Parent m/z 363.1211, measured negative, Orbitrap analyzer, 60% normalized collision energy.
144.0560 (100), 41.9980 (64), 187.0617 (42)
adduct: [M+HCOO]-
candidate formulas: C17H14N6O (0.0 ppm), C9H15F5N6O (+0.5 ppm), C16H24ClFOS (+2.7 ppm), C16H18F4O2 (-4.4 ppm); 30 CHNOPSFCl formulas within 5 ppm
formula: C17H14N6O
diagnostic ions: 41.9980 = cyanate
groups: amide; benzene ring; pyridine; imidazole; pyrazole
smiles: O=C(NCc1nc2ccccc2[nH]1)c1cc(-c2ccncc2)n[nH]1
